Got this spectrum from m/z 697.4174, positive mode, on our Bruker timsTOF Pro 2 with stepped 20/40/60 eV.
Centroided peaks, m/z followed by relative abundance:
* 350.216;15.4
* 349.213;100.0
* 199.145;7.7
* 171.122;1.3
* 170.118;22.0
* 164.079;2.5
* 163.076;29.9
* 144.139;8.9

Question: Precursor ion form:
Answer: [2M+H]+
Question: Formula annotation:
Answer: C19H28N2O4
Question: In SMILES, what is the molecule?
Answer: CC(C)COC1CCN(C(=O)NCc2ccc3c(c2)OCCCO3)C1
